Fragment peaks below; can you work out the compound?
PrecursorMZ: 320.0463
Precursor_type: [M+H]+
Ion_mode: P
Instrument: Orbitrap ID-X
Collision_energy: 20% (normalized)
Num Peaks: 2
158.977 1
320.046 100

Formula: C14H11Cl2N5
Groups: benzene ring, imidazole, pyrimidine, aryl chloride
Smiles: Clc1ccc(CNc2cc(-n3ccnc3)ncn2)c(Cl)c1
